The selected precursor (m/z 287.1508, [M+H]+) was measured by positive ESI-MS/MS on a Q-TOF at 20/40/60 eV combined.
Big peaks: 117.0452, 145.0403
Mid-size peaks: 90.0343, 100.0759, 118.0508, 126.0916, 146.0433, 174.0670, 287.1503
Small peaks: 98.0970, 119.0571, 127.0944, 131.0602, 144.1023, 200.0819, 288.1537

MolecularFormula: C15H18N4O2
Structure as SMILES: c1cc2[nH]cnc2cc1C(=O)N1CC(N2CCOCC2)C1
